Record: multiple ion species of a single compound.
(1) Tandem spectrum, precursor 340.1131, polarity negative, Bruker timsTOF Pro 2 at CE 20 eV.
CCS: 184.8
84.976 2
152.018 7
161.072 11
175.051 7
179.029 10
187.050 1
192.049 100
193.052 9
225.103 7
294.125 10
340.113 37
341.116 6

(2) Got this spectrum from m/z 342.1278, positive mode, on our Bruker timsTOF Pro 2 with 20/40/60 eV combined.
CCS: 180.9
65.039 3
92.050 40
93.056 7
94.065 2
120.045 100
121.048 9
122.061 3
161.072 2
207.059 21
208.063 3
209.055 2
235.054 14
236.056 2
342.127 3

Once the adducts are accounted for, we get 341.1204 from 340.1131 as [M-H]-; 341.1205 from 342.1278 as [M+H]+.
Formula	C18H19N3O2S
Fragments	from the [M-H]- precursor, 294.125 C17H16N3O2-, 192.049 C10H10NOS-, 179.029 C8H7N2OS-, 175.051 C9H7N2O2-, 161.072 C9H9N2O-
Smiles	Cc1cccc(NC(=O)C2CSCN2C(=O)c2ccc(C)nc2)c1
Name	N-(3-methylphenyl)-3-(6-methylpyridine-3-carbonyl)-1,3-thiazolidine-4-carboxamide
